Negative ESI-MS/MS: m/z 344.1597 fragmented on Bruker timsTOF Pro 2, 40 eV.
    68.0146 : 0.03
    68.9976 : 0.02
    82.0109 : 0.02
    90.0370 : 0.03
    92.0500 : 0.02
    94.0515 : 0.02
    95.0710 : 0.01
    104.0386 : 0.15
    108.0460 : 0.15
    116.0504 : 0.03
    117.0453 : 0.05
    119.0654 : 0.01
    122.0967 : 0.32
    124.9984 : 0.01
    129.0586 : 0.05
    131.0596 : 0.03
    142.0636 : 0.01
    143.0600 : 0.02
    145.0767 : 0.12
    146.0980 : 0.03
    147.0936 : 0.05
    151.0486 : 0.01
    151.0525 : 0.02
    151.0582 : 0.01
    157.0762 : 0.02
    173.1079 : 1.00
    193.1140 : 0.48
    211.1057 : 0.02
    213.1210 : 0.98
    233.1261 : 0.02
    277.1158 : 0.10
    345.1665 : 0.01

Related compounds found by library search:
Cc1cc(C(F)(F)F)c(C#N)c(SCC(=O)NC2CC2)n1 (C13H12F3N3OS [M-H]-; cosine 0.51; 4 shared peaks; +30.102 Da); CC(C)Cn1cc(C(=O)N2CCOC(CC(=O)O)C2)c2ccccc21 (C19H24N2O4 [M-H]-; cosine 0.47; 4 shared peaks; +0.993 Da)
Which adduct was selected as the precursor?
[M-H]-
Formula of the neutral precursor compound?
C16H22F3N3O2
Major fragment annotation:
173.1079 C11H13N2-; 122.0967 C8H12N-; 108.0460 C6H6NO-
Inferred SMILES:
O=C(NCCC1CCN(CC(F)(F)F)CC1)c1conc1C1CC1
